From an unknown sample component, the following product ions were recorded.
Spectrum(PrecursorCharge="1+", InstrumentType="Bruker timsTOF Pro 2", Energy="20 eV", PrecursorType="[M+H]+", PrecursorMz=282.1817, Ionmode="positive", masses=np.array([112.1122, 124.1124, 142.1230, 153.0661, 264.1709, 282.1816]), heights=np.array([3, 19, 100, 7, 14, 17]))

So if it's [M+H]+, the molecule itself is 282.1817 - 1.0073 = 281.1744 Da.
Within 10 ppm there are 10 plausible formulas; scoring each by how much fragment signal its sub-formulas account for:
C14H23N3O3 +1.7 ppm, 100%
C11H24FN3O4 -2.4 ppm, 72%
C12H28NO4P -4.2 ppm, 72%
C8H24N7O2P +5.4 ppm, 85%
Most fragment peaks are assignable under C14H23N3O3, so it is kept (+1.7 ppm, RDBE 5).
Observed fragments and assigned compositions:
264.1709 C14H22N3O2+, loss of water (H2O)
153.0661 C7H9N2O2+, loss of C7H15NO
142.1230 C8H16NO+, loss of C6H8N2O2
124.1124 C8H14N+, loss of C6H10N2O3
112.1122 C7H14N+, loss of C7H10N2O3
Confirmed: Cc1cc(NC(=O)CCN(C)CC2(O)CCCC2)no1 (C14H23N3O3).
